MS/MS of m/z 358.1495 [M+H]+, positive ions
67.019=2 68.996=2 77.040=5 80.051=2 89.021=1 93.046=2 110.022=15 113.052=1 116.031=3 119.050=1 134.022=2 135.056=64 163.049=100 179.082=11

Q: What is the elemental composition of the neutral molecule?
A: C15H18F3N5O2
Q: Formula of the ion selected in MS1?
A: C15H19F3N5O2+
Q: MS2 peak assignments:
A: 179.082 C9H11N2O2+, 163.049 C6H6F3N2+
Q: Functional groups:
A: amide; pyrazole; trifluoromethyl
Q: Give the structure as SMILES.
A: CC1Cc2c(C(=O)NCc3cc(C(F)(F)F)n(C)n3)n[nH]c2C(C)O1
Q: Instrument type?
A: Bruker timsTOF Pro 2
Q: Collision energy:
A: 60 eV
Q: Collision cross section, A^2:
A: 182.7
